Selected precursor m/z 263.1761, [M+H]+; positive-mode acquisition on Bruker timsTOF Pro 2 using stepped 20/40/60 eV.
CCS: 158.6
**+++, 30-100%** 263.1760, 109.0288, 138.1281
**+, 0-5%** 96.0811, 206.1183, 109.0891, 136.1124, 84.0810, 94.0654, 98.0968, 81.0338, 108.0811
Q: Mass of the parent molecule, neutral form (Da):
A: 262.1681
Q: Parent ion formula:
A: C15H23N2O2+
Q: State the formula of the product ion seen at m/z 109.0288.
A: C6H5O2+
Q: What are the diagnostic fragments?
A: 84.0810 = tetrahydropyridinium (piperidine type)
Q: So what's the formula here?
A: C15H22N2O2
Q: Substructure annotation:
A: amide, tertiary amine, piperidine, furan
Q: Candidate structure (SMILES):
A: Cc1ccoc1C(=O)NCC1CCN(C2CC2)CC1
